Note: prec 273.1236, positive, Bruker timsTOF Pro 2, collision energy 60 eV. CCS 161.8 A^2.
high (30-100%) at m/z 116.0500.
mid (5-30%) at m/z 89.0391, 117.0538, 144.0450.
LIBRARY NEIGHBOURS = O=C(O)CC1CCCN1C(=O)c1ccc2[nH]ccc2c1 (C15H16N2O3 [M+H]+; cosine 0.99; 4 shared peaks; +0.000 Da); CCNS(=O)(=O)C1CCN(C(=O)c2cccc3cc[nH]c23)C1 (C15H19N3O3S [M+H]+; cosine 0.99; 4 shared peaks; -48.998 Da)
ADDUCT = [M+H]+
CANDIDATE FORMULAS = C15H16N2O3 (+0.8 ppm), C8H16N8OS (-1.7 ppm), C12H20ClF3O (+3.1 ppm); 28 CHNOPSFCl formulas within 10 ppm
FORMULA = C15H16N2O3
PRECURSOR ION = C15H17N2O3+
FRAGMENTS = 144.0450 C9H6NO+; 116.0500 C8H6N+
RDBE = 9
GROUPS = carboxylic acid; amide; benzene ring; indole; pyrrolidine
SMILES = CC1(C(=O)O)CCN(C(=O)c2ccc3[nH]ccc3c2)C1
NAME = 1-(1H-indole-5-carbonyl)-3-methylpyrrolidine-3-carboxylic acid
